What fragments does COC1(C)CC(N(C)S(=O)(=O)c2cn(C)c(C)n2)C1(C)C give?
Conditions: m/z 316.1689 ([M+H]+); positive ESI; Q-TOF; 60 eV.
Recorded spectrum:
93.070 = 31, 94.065 = 35, 95.074 = 29, 95.086 = 52, 108.081 = 25, 109.089 = 23, 110.097 = 100, 159.023 = 26
